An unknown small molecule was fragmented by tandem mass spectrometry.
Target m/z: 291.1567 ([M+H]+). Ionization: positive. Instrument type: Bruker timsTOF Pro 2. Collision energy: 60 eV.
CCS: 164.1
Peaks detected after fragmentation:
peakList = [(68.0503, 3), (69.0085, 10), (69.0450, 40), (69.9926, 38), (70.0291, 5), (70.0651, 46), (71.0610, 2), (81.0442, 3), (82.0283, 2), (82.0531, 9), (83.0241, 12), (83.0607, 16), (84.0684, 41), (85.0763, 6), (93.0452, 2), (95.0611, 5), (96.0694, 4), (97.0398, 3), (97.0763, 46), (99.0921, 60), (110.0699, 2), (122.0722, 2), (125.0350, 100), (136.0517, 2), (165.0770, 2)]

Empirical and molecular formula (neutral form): C13H18N6O2
What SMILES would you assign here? Cc1cc(NC(=O)N2CCN(C)C(c3ncc[nH]3)C2)no1
Name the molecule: 3-(1H-imidazol-2-yl)-4-methyl-N-(5-methyl-1,2-oxazol-3-yl)piperazine-1-carboxamide
